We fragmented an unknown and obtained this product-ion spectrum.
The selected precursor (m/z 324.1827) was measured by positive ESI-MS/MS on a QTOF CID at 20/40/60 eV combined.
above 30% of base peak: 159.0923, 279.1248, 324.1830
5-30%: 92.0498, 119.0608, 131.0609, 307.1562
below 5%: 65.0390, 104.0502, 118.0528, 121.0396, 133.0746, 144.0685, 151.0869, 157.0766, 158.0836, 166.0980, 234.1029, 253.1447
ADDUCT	[M+H]+
NEUTRAL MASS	323.1746
PRECURSOR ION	C18H22N5O+
FRAGMENTS	307.1562 C18H19N4O+; 279.1248 C16H15N4O+; 159.0923 C10H11N2+; 131.0609 C8H7N2+; 92.0498 C6H6N+
NEUTRAL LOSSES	H3N (ammonia) to 307.1562, C2H7N (dimethylamine or ethylamine) to 279.1248
FORMULA	C18H21N5O
RDBE	11
GROUPS	amide, aniline nitrogen, benzene ring, pyridine, imidazole
SMILES	CCNC(=O)c1ccc(NCCCc2nc3ccccc3[nH]2)nc1
